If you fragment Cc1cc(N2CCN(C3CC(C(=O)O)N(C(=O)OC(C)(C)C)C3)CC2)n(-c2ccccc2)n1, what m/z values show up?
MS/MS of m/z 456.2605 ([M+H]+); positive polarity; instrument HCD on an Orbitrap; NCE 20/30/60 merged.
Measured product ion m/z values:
ions <- data.frame(productMz = c(68.0493, 70.0650, 84.0806, 200.1181, 239.1290, 240.1368, 243.1604, 267.1604, 269.1761, 356.2076, 400.1980, 456.2605),
  ab = c(12, 3, 5, 6, 3, 5, 13, 4, 16, 100, 43, 18),
  assignment = c("C4H6N+", "C4H8N+", "C5H10N+", "C12H14N3+", "C14H15N4+", NA, "C14H19N4+", "C16H19N4+", "C16H21N4+", "C19H26N5O2+", "C20H26N5O4+", "C24H34N5O4+"))
